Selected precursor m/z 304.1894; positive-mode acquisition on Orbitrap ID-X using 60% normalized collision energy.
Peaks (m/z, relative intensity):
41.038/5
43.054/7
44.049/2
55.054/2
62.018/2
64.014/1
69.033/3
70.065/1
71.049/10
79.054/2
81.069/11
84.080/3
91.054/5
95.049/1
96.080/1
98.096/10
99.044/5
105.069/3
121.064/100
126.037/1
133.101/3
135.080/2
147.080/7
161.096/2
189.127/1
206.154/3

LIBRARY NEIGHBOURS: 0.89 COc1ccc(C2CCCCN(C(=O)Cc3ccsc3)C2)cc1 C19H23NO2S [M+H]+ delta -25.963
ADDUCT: [M+H]+
NEUTRAL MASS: 303.1834
FORMULA: C18H25NO3
PRECURSOR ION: C18H26NO3+
DIAGNOSTIC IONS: 91.054 = benzyl/tropylium
SMILES: COc1ccc(C2CCCCN(C(=O)C3CCOC3)C2)cc1
